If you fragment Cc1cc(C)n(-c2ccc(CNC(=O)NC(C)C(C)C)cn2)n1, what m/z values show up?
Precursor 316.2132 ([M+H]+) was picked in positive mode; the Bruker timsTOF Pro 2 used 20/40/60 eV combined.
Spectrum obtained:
mz,intensity,formula
316.2142,100,C17H26N5O+
229.1096,78,C12H13N4O+
186.1034,42,C11H12N3+
174.1035,11,C10H12N3+
159.0941,9,
144.0804,8,
186.0792,8,
146.0846,7,
Ion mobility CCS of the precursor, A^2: 186.6
